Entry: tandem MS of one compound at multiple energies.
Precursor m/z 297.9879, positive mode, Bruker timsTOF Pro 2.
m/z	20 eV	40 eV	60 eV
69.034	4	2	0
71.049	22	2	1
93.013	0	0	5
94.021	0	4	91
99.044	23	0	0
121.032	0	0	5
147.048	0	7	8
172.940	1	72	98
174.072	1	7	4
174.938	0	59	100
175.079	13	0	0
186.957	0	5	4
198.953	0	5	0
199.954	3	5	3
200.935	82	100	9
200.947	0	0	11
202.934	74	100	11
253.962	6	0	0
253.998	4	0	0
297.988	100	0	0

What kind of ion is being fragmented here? [M+H-H2O]+. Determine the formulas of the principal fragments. 200.935 C7H3BrFO+; 175.079 C11H10FN+; 172.940 C6H3BrF+; 99.044 C5H7O2+; 94.021 C6H3F+; 71.049 C4H7O+. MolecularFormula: C12H11BrFNO3. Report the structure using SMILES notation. Fc1cc(Br)cc(C(=O)NC2CC(C(=O)O)C2)c1.
